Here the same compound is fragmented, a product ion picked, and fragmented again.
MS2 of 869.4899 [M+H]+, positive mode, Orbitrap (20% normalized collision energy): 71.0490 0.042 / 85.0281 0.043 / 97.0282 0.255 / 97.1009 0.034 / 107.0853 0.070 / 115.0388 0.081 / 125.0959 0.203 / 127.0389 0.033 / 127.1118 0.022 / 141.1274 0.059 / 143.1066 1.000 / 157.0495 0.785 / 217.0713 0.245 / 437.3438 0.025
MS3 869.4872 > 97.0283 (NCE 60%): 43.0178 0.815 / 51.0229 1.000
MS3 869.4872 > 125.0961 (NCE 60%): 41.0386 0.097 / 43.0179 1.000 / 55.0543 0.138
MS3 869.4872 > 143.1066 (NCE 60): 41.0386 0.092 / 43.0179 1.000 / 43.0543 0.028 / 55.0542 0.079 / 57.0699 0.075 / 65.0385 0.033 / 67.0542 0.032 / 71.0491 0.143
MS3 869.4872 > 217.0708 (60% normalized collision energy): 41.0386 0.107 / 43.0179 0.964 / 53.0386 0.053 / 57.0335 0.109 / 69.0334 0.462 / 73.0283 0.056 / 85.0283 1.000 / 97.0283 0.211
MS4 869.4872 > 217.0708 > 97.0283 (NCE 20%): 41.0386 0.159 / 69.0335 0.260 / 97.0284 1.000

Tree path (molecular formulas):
C45H73O16+ -(C40H68O14)-> C5H5O2+
C45H73O16+ -(C37H60O15)-> C8H13O+
C45H73O16+ -(C37H58O14)-> C8H15O2+
C45H73O16+ -(C36H60O10)-> C9H13O6+ -(C4H8O4)-> C5H5O2+
Q: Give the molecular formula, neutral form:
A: C45H72O16
Q: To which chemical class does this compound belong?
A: Lipids and lipid-like molecules > Steroids and steroid derivatives > Steroidal glycosides
Q: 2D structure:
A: CC(=O)OC1C(O)COC(OC2CCC34CC35CCC3(C)C(C6(C)CCC(C(C)(C)O)O6)C(O)CC3(C)C5CC(OC3OC(CO)C(O)C(O)C3O)C4C2(C)C)C1OC(C)=O
Q: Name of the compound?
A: Astragaloside I
